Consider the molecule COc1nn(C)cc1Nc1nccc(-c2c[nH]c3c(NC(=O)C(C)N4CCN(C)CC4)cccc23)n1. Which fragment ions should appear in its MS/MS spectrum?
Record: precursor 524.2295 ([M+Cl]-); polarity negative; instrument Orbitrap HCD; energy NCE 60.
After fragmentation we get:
- 234.078|0.14 "C13H8N5-"
- 288.075|0.17
- 303.099|0.69 "C16H11N6O-"
- 304.093|0.18
- 319.117|1.00
- 333.134|0.15
- 334.141|0.46 "C17H16N7O-"
- 346.105|0.96 "C17H12N7O2-"
- 361.176|0.17
- 458.203|0.13
- 473.230|0.17 "C24H27N9O2-"
